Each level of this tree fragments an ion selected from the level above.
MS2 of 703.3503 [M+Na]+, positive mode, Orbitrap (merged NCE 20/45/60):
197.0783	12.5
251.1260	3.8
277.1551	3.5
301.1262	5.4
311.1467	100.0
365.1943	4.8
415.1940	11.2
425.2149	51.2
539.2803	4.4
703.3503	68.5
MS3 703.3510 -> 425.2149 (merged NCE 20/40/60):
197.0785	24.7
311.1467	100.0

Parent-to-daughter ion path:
C32H56NaO15+ -(C12H22O7)-> C20H34NaO8+
FORMULA	C32H56O15
CLASS	Peptidomimetics / Depsipeptides
SMILES	CCC(C)C(OC(C)=O)C(=O)OC(C(=O)OC(C(=O)OC(C(=O)OCC(O)C(O)C(O)C(O)CO)C(C)CC)C(C)CC)C(C)CC
